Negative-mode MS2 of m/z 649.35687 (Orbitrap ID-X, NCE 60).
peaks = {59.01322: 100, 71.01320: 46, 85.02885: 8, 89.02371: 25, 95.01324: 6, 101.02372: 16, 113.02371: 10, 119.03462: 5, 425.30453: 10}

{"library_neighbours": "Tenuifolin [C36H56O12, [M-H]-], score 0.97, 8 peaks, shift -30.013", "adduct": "[M-H]-", "candidate_formulas": "C31H56ClFN4O5S (-0.4 ppm), C32H54N6O4S2 (-1.0 ppm), C28H51FN6O10 (-1.4 ppm), C35H54O11 (-3.8 ppm); 233 CHNOPSFCl formulas within 5 ppm", "formula": "C35H54O11", "fragments": "425.30453 C28H41O3-, 101.02372 C4H5O3-, 89.02371 C3H5O3-, 71.01320 C3H3O2-, 59.01322 C2H3O2-", "name": "Fallaxsaponin A", "smiles": "CC1(C)CCC2(C(=O)O)CCC3=C(CCC4C3(C)CCC3C4(C)CC(O)C(OC4OC(CO)C(O)C(O)C4O)C3(C)C(=O)O)C2C1"}
